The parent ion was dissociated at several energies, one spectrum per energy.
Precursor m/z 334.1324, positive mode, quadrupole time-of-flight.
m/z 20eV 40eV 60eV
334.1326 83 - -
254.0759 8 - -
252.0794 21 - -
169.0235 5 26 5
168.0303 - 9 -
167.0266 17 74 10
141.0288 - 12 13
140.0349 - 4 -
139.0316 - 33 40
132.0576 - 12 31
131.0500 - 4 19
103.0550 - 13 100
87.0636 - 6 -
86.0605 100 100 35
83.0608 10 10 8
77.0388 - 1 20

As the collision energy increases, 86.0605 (C4H8NO+) gives way to 103.0550 (C8H7+) as the dominant ion.
adduct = [M+H]+
fragments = 252.0794 C13H15ClNO2+; 167.0266 C9H8ClO+; 139.0316 C8H8Cl+; 131.0500 C9H7O+; 103.0550 C8H7+; 86.0605 C4H8NO+; 83.0608 C4H7N2+; 77.0388 C6H5+
formula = C17H20ClN3O2
smiles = Cc1nccn1CCCC(=O)NC1CCOc2c(Cl)cccc21
